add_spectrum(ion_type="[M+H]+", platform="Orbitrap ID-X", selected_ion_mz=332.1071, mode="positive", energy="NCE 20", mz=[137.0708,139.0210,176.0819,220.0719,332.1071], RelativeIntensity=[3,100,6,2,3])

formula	C16H17N3O3S
smiles	C12CC(CN1C(=O)c1sc(C)cc1C)C2c1ocnc1C(N)=O
